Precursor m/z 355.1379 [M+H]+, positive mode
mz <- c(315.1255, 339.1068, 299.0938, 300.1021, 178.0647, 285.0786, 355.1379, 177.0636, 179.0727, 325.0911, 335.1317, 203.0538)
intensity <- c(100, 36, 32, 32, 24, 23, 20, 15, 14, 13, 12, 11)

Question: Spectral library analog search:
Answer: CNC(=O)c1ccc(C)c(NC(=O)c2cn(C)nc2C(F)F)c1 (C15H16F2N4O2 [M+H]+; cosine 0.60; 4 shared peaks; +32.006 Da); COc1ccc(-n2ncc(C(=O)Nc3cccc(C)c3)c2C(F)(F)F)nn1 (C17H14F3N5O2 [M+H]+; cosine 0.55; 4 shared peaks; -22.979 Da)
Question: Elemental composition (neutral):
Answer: C16H17F3N4O2
Question: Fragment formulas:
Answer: 339.1068 C15H14F3N4O2+, 315.1255 C16H16FN4O2+, 299.0938 C15H12FN4O2+
Question: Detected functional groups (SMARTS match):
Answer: methoxy; aniline nitrogen; benzene ring; pyrimidine; trifluoromethyl
Question: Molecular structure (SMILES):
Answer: COc1ccc(Nc2ncc(C(F)(F)F)c(NC3CC3)n2)cc1OC
Question: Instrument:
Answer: Orbitrap ID-X
Question: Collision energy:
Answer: NCE 45
